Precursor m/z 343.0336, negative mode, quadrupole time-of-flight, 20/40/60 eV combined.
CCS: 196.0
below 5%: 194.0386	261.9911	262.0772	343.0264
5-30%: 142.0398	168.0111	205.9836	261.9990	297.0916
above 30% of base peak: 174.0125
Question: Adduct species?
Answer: [M-H]-
Question: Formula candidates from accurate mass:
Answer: C11H9FN4O8 (+1.3 ppm), C15H12N4O2S2 (+2.1 ppm), C8H16ClF3N2O5S (-3.4 ppm), C13H22Cl2O2S2 (-8.6 ppm); 136 CHNOPSFCl formulas within 10 ppm
Question: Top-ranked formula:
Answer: C15H12N4O2S2
Question: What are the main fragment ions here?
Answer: 205.9836 C8H4N3S2-, 174.0125 C8H4N3S-, 168.0111 C7H6NO2S-
Question: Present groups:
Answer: amide, thioether, benzene ring, furan, thiazole
Question: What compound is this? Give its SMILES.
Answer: O=C(CSc1nnc2sc3ccccc3n12)NCc1ccco1
